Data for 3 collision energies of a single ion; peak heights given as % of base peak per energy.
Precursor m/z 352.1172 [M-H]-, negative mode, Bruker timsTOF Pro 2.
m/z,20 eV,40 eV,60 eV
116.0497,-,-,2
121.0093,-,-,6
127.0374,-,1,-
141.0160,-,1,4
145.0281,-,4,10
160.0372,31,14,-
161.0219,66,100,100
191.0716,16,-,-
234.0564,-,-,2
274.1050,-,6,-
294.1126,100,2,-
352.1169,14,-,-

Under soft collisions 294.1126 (C18H16NO3-) leads; under hard collisions 161.0219 (C7H4F3O-) leads.
fragments	294.1126 C18H16NO3-, 191.0716 C11H11O3-, 161.0219 C7H4F3O-, 145.0281 C7H4F3-
formula	C18H18F3NO3
smiles	COCc1cccc(CNC(=O)COc2ccc(C(F)(F)F)cc2)c1
name	N-{[3-(methoxymethyl)phenyl]methyl}-2-[4-(trifluoromethyl)phenoxy]acetamide
